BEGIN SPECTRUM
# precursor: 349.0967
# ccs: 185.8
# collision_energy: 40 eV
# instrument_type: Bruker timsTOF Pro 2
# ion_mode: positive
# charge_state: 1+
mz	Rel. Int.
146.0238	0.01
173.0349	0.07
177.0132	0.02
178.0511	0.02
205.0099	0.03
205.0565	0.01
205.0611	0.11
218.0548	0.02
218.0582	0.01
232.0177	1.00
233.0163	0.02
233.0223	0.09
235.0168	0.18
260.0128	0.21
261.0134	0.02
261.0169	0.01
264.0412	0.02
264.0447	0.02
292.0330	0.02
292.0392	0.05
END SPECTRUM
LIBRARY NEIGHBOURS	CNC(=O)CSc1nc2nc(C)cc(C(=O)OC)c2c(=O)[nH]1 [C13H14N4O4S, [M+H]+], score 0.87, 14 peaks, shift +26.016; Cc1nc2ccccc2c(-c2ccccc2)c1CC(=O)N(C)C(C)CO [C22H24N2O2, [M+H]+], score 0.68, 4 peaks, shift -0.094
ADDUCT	[M+H]+
FORMULA	C15H16N4O4S
GROUPS	ester; amide; methoxy; thioether; pyridine; pyrimidine
SMILES	S(CC(=O)NCC=C)c1nc2nc(C)cc(C(=O)OC)c2c(=O)[nH]1
